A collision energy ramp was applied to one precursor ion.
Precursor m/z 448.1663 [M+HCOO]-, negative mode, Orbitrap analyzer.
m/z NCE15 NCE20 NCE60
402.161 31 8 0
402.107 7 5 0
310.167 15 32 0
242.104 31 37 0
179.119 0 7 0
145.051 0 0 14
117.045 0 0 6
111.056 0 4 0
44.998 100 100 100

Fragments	402.161 C19H24N5O3S-, 310.167 C17H20N5O-, 145.051 C7H5N4-
Formula	C19H25N5O3S
Smiles	CC(C(=O)N1CCS(=O)(=O)C2(CCCCC2)C1)n1nnc(-c2ccccc2)n1
